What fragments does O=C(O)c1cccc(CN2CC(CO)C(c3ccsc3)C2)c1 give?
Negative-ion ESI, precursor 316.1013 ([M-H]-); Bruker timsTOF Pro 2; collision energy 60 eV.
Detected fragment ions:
BEGIN PEAKS
148.023:100 = C8H6NS-;
123.028:42 = C7H7S-;
122.019:26 = C7H6S-;
150.038:22 = C8H8NS-;
149.030:19 = C8H7NS-;
116.050:15 = C8H6N-;
77.042:12;
116.055:8;
240.082:7;
77.039:5 = C6H5-;
106.066:5 = C7H8N-;
156.080:4;
119.053:4;
134.036:3
END PEAKS
